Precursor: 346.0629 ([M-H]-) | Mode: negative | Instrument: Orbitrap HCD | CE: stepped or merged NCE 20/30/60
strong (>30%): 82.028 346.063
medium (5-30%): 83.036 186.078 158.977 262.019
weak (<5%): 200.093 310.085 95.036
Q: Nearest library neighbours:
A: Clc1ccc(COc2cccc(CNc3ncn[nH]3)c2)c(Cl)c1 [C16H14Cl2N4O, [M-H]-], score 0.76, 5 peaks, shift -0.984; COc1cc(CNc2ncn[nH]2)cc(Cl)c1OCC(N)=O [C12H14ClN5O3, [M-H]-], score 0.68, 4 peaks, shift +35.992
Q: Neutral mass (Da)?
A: 347.0705
Q: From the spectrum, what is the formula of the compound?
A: C16H15Cl2N5
Q: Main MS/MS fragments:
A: 262.019 C14H10Cl2N-; 186.078 C9H8N5-; 158.977 C7H5Cl2-; 83.036 C2H3N4-; 82.028 C2H2N4-
Q: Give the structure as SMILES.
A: Clc1cccc(Cl)c1CNc1ccc(CNc2ncn[nH]2)cc1
Q: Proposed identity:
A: N-{4-[(2,6-dichlorobenzyl)amino]benzyl}-1H-1,2,4-triazol-5-amine
